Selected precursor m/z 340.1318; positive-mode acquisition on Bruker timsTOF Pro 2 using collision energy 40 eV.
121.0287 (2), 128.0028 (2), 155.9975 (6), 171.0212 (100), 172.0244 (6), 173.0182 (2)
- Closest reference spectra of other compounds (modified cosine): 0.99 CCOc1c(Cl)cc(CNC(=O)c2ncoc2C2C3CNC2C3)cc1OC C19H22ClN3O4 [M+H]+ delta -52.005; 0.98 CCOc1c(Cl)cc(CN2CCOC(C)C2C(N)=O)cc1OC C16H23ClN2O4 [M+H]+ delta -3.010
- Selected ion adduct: [M+H]+
- Candidate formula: C17H22ClNO4
- Fragment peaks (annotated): 171.0212 C8H8ClO2+, 155.9975 C7H5ClO2+
- What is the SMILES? CCOc1c(Cl)cc(CNC(=O)C2CC23CCOC3)cc1OC
- Structure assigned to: N-[(3-chloro-4-ethoxy-5-methoxyphenyl)methyl]-5-oxaspiro[2.4]heptane-1-carboxamide
